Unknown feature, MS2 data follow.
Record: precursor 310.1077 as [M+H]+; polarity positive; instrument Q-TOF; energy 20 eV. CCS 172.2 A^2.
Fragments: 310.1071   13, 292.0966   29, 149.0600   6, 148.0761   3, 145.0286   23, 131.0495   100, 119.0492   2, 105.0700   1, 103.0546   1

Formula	C18H15NO4
Smiles	O=C(O)c1ccc(CCNC(=O)c2coc3ccccc23)cc1
